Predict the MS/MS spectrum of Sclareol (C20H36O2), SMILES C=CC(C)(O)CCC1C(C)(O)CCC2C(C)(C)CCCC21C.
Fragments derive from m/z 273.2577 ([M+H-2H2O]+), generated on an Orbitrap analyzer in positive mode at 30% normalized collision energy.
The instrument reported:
m/z	norm. int.	annotation
69.070	0.22	C5H9+
81.070	0.19	C6H9+
95.085	0.20	C7H11+
107.085	0.20	C8H11+
109.101	0.23	C8H13+
149.133	0.34	C11H17+
163.148	1.00	C12H19+
191.180	0.23	C14H23+
